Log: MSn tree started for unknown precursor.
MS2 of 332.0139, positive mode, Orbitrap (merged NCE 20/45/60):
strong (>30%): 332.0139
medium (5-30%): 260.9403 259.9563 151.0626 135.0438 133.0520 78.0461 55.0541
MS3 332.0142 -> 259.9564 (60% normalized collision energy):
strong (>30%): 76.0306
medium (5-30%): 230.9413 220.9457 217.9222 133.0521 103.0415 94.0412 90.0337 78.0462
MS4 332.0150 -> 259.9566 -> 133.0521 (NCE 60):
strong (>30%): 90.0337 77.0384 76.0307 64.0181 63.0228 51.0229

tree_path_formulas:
C12H15INO2+ -(C4H8O)-> C8H7INO+ -(I)-> C8H7NO+
{"adduct": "[M+H]+", "formula": "C12H14INO2", "smiles": "COc1cccc(C2=NC(C)(C)CO2)c1I", "name": "2-(2-iodo-3-methoxyphenyl)-4,4-dimethyl-4,5-dihydro-1,3-oxazole"}
